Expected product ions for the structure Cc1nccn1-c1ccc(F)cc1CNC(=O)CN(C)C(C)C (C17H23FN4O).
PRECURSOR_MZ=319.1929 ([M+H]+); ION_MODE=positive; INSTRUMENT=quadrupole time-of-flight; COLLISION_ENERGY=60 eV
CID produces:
86.097  131 [C5H12N+]
101.040  154
121.046  378
128.050  212
133.045  25
135.048  97 [C8H6FN+]
146.040  50 [C9H5FN+]
148.057  1000 [C9H7FN+]
149.052  25
162.071  30
174.059  45 [C10H7FN2+]
175.068  635 [C10H8FN2+]
187.067  131 [C11H8FN2+]
188.062  30 [C10H7FN3+]
188.075  48 [C11H9FN2+]
189.083  132 [C11H10FN2+]
206.111  71 [C11H13FN3+]
232.087  62
